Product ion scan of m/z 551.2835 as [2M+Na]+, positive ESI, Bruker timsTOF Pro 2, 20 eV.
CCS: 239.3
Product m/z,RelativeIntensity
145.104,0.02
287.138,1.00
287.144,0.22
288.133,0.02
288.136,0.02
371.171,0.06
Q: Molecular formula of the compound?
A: C14H20N2O3
Q: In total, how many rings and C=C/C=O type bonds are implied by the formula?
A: 6
Q: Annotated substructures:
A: amide; pyridine
Q: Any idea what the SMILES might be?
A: CC(C)COc1ccc(NC(=O)C2CCOC2)cn1
Q: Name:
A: N-[6-(2-methylpropoxy)pyridin-3-yl]oxolane-3-carboxamide
